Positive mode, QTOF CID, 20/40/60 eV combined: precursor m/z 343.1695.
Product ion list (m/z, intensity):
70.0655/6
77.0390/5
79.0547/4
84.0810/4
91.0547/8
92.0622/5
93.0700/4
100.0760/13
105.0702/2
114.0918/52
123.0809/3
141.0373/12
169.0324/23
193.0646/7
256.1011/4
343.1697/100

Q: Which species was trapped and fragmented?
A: [M+H]+
Q: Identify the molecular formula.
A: C16H26N2O4S
Q: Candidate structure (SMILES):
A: CCOc1cc(C)c(C)cc1S(=O)(=O)NCCN1CCOCC1
